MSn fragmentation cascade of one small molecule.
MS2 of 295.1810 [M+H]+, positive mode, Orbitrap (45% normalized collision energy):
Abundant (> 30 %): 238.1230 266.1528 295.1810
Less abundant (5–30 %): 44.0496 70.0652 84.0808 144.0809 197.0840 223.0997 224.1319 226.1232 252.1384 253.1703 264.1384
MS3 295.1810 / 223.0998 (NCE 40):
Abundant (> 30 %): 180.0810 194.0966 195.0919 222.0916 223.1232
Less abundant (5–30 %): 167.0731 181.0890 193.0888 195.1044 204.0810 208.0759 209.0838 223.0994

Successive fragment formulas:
C19H23N2O+, minus C4H10N gives C15H13NO+
- Provide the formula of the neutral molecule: C19H22N2O
- Output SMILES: CCC12CCCN3CCc4c(n(c5ccccc45)C(=O)C1)C32
- State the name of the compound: eburnamonine
- Organism(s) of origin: Kopsia griffithii, Kopsia pauciflora, among others
